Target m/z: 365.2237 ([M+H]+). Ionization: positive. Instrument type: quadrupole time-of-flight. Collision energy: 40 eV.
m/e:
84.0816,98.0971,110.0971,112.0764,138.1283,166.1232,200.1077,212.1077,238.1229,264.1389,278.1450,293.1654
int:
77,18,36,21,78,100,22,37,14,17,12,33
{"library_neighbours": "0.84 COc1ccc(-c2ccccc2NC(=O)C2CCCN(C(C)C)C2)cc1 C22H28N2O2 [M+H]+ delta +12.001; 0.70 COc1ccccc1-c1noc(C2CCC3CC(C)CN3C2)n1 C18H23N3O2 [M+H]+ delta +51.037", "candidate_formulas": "C23H28N2O2 (+3.7 ppm), C18H29ClN6 (+6.0 ppm), C15H27F3N6O (-9.4 ppm); 32 CHNOPSFCl formulas within 10 ppm", "formula": "C23H28N2O2", "smiles": "c1(-c2ccccc2NC(=O)C2CCCN(C3CCC3)C2)ccc(OC)cc1", "name": "1-cyclobutyl-N-{4'-methoxy-[1,1'-biphenyl]-2-yl}piperidine-3-carboxamide"}
